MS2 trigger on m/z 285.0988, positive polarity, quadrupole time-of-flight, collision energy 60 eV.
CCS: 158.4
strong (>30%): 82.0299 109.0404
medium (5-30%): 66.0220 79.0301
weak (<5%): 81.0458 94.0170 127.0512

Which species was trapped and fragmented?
[M+H]+
What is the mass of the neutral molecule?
284.0909
Write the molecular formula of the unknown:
C14H12N4O3
Top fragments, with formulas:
109.0404 C5H5N2O+; 81.0458 C4H5N2+; 79.0301 C4H3N2+; 66.0220 C3H2N2+
SMILES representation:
c1(-c2nc(-c3ccccc3OC)no2)cncc(OC)n1
